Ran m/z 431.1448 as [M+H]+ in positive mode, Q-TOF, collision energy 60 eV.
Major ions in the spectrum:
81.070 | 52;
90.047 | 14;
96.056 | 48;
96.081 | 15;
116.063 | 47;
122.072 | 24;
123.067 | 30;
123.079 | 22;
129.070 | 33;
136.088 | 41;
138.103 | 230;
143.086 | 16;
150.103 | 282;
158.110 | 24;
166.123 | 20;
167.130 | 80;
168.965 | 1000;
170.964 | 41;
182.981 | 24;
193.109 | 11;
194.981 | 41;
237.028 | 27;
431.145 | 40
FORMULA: C21H27BrN4O
GROUPS: amide; benzene ring; aryl bromide
SMILES: O=C(NCc1nnc2n1CCCCC2)C1(c2cccc(Br)c2)CCCCC1
